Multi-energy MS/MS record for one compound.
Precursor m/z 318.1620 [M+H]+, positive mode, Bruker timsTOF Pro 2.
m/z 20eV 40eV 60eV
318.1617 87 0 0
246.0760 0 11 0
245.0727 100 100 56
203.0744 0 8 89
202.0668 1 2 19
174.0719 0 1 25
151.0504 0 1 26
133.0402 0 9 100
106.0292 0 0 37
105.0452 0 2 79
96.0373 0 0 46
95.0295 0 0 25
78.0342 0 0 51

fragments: 245.0727 C13H10FN2O2+; 203.0744 C12H10FNO+; 202.0668 C12H9FNO+; 174.0719 C11H9FN+; 151.0504 C7H7N2O2+; 106.0292 C6H4NO+; 105.0452 C6H5N2+; 96.0373 C6H5F+
formula: C17H20FN3O2
smiles: CCN(CC)C(=O)NCc1ccc(Oc2ccc(F)cc2)nc1
